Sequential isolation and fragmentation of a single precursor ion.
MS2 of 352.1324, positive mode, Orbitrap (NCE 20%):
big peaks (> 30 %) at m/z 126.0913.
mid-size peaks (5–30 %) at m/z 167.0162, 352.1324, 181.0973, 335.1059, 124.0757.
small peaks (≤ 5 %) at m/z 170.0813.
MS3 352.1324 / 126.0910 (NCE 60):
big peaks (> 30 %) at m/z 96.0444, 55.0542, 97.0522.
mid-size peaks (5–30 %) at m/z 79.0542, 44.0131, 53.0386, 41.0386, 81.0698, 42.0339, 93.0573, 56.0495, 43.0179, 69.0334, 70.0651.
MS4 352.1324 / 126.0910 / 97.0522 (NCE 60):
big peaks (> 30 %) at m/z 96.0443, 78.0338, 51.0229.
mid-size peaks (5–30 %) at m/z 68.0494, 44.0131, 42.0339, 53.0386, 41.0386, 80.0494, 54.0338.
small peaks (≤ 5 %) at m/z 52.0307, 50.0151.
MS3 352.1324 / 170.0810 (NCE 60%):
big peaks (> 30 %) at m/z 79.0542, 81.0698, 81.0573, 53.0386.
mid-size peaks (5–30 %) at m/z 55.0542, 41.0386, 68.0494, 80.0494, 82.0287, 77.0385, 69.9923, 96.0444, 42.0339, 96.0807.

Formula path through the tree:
C16H22N3O4S+, minus C9H10N2O3S gives C7H12NO+, minus C2H5 gives C5H7NO+
Ionized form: [M+H]+
Which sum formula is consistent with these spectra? C16H21N3O4S
Predicted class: Benzenesulfonamides
Identify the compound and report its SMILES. CCC1=C(C)CN(C(=O)NCCc2ccc(S(N)(=O)=O)cc2)C1=O
